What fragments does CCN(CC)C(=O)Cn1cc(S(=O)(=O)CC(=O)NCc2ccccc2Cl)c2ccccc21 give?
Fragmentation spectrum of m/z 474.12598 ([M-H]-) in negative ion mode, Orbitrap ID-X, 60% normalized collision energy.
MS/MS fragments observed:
strong (>30%): 44.99765 78.98528 192.01157 142.06541 144.04467
medium (5-30%): 110.06050 128.04985 63.96185 263.11154 262.10870 194.02727 208.04269
weak (<5%): 317.12131 92.05003
